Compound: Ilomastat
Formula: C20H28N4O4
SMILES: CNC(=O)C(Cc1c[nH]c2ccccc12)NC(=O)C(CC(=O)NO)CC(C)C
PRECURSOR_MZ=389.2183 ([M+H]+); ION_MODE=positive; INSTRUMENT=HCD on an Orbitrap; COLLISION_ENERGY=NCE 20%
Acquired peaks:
BEGIN PEAKS
130.0653: 19 C9H8N+;
144.0810: 4 C10H10N+;
159.0918: 100 C10H11N2+;
170.0605: 3 C11H8NO+;
187.0869: 3 C11H11N2O+;
201.1024: 50 C12H13N2O+;
218.1292: 18 C12H16N3O+;
227.1395: 80 C11H19N2O3+;
297.1602: 19 C18H21N2O2+;
325.1550: 24 C19H21N2O3+;
338.1864: 3 C20H24N3O2+;
356.1970: 31 C20H26N3O3+
END PEAKS
